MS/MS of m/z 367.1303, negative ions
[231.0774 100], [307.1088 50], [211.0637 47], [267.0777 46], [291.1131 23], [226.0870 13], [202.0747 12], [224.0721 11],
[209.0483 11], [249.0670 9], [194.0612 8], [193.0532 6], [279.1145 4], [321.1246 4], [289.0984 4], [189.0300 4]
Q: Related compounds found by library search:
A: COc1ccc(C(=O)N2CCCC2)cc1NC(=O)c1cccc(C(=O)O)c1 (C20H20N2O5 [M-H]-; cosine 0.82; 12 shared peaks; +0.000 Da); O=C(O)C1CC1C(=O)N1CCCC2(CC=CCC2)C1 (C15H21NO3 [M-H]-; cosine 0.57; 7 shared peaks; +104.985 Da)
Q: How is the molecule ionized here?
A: [M-H]-
Q: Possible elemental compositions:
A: C20H20N2O5 (+1.0 ppm), C9H24F3N6O2PS (+1.2 ppm), C12H23Cl2FN8 (-8.4 ppm); 105 CHNOPSFCl formulas within 10 ppm
Q: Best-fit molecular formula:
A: C20H20N2O5
Q: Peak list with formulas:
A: 307.1088 C18H15N2O3-, 291.1131 C18H15N2O2-, 267.0777 C15H11N2O3-, 231.0774 C12H11N2O3-, 226.0870 C14H12NO2-, 224.0721 C14H10NO2-, 209.0483 C13H7NO2-, 202.0747 C11H10N2O2-
Q: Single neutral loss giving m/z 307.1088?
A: C2H4O2
Q: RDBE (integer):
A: 12
Q: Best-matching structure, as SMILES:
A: C1CCN(C(=O)c2ccc(OC)c(NC(=O)c3ccc(C(=O)O)cc3)c2)C1
Q: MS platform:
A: Bruker timsTOF Pro 2
Q: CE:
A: 40 eV
Q: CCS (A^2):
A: 213.7
